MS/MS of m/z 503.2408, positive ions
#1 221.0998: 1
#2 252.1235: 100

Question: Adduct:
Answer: [2M+H]+
Question: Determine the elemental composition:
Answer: C13H17NO4
Question: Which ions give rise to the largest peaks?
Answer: 252.1235 C13H18NO4+
Question: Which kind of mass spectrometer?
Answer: Bruker timsTOF Pro 2
Question: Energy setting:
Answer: 20 eV
Question: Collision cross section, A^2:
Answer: 227.4
